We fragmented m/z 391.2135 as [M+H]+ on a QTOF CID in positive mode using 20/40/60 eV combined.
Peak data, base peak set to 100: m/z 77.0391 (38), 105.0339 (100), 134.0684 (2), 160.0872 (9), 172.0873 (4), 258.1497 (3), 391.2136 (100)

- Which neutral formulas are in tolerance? C23H26N4O2 (+1.7 ppm), C12H26N10O5 (-6.5 ppm), C14H33F2N4O2PS (+8.3 ppm); 77 CHNOPSFCl formulas within 10 ppm
- Formula: C23H26N4O2
- Marker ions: 105.0339 = benzoyl, 77.0391 = phenyl
- Contained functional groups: amide, nitrile, benzene ring, pyridine, piperidine
- SMILES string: Cc1ccc(C#N)c(NC2CCOC2C2CCN(C(=O)c3ccccc3)CC2)n1
